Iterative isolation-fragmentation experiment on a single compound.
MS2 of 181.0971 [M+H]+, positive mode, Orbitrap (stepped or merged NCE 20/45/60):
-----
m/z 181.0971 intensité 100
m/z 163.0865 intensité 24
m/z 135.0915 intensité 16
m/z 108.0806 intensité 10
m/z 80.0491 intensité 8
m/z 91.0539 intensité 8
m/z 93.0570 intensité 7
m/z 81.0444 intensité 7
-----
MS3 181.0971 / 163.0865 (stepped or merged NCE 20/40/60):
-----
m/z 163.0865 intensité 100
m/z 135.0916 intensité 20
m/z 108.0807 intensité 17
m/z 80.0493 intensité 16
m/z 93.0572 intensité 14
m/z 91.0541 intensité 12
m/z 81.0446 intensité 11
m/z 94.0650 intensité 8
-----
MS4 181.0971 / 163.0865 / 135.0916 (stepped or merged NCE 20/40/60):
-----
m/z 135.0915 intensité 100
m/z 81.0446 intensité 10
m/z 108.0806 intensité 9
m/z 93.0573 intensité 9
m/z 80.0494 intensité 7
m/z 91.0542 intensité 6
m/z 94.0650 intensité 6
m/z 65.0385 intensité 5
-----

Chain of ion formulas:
C9H13N2O2+, minus H2O gives C9H11N2O+, minus CO gives C8H11N2+
What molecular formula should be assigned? C9H12N2O2. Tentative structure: O=C(O)c1n[nH]c2c1CCCCC2.
